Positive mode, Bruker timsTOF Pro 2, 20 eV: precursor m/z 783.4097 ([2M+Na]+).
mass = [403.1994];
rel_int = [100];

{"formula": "C23H28N2O3", "fragments": "403.1994 C23H28N2NaO3+"}
